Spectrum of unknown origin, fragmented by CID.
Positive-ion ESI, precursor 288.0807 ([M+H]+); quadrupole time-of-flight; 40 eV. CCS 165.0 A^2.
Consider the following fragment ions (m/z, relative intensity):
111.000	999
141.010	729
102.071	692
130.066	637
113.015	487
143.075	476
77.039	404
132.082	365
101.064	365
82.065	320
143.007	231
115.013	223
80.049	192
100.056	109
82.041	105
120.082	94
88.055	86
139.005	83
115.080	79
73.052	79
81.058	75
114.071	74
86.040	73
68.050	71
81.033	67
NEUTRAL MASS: 287.0724
PRECURSOR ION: C13H16ClFNO3+
FRAGMENTS: 143.075 C7H10FNO+, 141.010 C7H6ClO+, 132.082 C6H11FNO+, 130.066 C6H9FNO+, 113.015 C6H6Cl+, 111.000 C6H4Cl+, 102.071 C5H9FN+, 77.039 C6H5+
FORMULA: C13H15ClFNO3
SMILES: O=C(COc1ccc(Cl)cc1)N1CC(F)CC1CO
